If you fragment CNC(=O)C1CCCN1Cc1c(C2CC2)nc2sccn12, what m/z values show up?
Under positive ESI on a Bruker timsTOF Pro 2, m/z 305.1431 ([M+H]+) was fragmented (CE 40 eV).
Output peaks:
m/z (Th): 70.0655,74.0063,92.0502,93.0579,104.0500,111.0022,117.0578,118.0656,136.0227,141.1032,144.0693,150.0381,162.0250,165.0489,177.0491,179.0451
int: 41,4,5,4,5,5,4,3,6,12,8,16,4,36,100,6
